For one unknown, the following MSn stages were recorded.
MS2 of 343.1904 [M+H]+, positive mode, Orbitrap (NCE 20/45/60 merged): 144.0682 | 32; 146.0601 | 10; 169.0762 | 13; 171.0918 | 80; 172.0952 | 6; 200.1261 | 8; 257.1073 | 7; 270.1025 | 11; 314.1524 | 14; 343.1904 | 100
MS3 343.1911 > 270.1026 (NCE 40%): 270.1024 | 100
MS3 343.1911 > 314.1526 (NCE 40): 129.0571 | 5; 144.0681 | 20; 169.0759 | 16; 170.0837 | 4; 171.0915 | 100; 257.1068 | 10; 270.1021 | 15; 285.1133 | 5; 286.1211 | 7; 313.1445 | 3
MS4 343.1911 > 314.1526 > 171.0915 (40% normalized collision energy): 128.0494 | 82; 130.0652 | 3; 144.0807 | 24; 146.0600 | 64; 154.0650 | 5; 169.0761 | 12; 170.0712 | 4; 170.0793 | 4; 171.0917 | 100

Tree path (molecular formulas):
C22H23N4+ -(C4H11N)-> C18H12N3+
C22H23N4+ -(C2H5)-> C20H18N4+ -(C9H7N2)-> C11H11N2+
Formula: C22H22N4
Report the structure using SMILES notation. CCn1c(=NN=c2ccc3ccccc3n2CC)ccc2ccccc21
